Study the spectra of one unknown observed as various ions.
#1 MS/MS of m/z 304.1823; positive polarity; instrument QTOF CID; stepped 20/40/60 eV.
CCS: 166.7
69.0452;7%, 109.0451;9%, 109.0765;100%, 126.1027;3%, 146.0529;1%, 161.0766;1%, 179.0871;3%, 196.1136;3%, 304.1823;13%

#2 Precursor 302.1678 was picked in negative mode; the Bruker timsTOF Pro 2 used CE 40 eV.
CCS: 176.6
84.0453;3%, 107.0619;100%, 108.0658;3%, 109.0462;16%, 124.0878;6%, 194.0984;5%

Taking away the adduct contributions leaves 303.1750 from 304.1823 as [M+H]+; 303.1751 from 302.1678 as [M-H]-.
1. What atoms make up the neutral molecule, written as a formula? C17H22FN3O
2. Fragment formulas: from the [M+H]+ precursor, 179.0871 C11H12FO+, 109.0765 C6H9N2+, 109.0451 C7H6F+, 69.0452 C3H5N2+
3. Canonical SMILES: CC(CC(=O)NC(C)(C)c1ncc[nH]1)Cc1cccc(F)c1
